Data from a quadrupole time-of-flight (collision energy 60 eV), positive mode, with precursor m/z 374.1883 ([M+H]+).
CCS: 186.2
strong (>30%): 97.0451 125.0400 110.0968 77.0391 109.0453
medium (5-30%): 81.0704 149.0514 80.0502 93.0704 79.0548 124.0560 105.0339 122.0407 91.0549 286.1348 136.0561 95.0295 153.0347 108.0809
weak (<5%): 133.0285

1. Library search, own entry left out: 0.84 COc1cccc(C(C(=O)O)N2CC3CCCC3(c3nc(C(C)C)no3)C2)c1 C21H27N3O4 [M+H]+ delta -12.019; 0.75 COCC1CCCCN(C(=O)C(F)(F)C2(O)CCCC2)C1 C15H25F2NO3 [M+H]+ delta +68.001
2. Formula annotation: C20H24FN3O3
3. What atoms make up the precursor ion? C20H25FN3O3+
4. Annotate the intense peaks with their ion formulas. 125.0400 C7H6FO+, 110.0968 C7H12N+, 109.0453 C7H6F+, 97.0451 C6H6F+, 77.0391 C6H5+
5. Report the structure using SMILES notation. CC(C)c1noc(C23CCCC2CN(C(C(=O)O)c2ccccc2F)C3)n1
